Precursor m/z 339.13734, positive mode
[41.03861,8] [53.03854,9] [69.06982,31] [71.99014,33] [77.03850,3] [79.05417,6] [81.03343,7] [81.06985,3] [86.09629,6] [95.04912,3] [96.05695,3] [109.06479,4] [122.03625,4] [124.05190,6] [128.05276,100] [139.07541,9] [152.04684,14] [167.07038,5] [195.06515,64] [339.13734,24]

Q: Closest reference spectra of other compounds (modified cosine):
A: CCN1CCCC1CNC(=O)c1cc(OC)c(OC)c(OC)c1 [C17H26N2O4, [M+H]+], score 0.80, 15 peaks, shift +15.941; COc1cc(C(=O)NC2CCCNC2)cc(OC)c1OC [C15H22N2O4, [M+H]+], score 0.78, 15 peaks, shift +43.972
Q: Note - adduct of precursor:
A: [M+H]+
Q: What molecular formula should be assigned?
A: C16H22N2O4S
Q: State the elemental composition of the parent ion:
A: C16H23N2O4S+
Q: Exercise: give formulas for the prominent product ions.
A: 195.06515 C10H11O4+, 152.04684 C8H8O3+, 139.07541 C8H11O2+, 128.05276 C6H10NS+, 71.99014 C2H2NS+, 69.06982 C5H9+, 53.03854 C4H5+, 41.03861 C3H5+
Q: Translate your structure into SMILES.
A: COc1cc(C(=O)NC(=S)N2CCCCC2)cc(OC)c1OC
Q: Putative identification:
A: 3,4,5-trimethoxy-N-(1-piperidinylcarbothioyl)benzamide
Q: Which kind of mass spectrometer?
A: Orbitrap ID-X, MSn scans merged into one pseudo-MS2
Q: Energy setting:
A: NCE 15/20/40/60 merged
